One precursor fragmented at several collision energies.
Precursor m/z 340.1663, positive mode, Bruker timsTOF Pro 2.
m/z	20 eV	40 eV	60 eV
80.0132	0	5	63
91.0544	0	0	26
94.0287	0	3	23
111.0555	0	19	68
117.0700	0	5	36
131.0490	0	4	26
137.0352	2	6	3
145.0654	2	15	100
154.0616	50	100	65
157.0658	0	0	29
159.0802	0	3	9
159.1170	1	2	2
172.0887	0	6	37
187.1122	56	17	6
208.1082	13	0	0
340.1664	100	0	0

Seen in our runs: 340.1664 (C19H22N3O3+) tops the low-energy scan, 145.0654 (C10H9O+) tops the high-energy scan.
State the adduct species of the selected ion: [M+H]+
Can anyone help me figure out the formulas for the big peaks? 208.1082 C10H14N3O2+; 187.1122 C13H15O+; 154.0616 C6H8N3O2+; 145.0654 C10H9O+; 131.0490 C9H7O+; 117.0700 C9H9+; 111.0555 C5H7N2O+; 94.0287 C5H4NO+
What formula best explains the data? C19H21N3O3
Best-matching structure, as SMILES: Cc1c(C(NC(=O)c2ccc(=O)n(C)n2)C(C)C)oc2ccccc12
So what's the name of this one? 1-methyl-N-[2-methyl-1-(3-methyl-1-benzofuran-2-yl)propyl]-6-oxo-1,6-dihydropyridazine-3-carboxamide
